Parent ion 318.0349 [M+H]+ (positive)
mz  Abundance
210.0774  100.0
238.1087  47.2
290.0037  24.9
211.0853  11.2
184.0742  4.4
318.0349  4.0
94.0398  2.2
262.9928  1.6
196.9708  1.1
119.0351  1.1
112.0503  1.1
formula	C13H12BrN5
fragments	290.0037 C11H9BrN5+, 238.1087 C13H12N5+, 211.0853 C11H9N5+, 210.0774 C11H8N5+
smiles	CCn1cnc2c(Nc3cccc(Br)c3)ncnc21
instrument	Orbitrap ID-X
collision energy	NCE 60%
